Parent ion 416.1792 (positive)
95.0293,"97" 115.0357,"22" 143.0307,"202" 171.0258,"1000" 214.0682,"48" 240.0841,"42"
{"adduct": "[M+H]+", "formula": "C22H23F2N3O3", "fragments": "171.0258 C8H5F2O2+, 143.0307 C7H5F2O+, 95.0293 C6H4F+", "smiles": "C1CN(C(=O)c2cccc(OC(F)F)c2)CCN1CC(=O)N1CCc2ccccc21", "name": "2-{4-[3-(difluoromethoxy)benzoyl]piperazin-1-yl}-1-(2,3-dihydro-1H-indol-1-yl)ethan-1-one", "instrument": "Bruker timsTOF Pro 2", "collision_energy": "60 eV", "ccs": "207.3"}
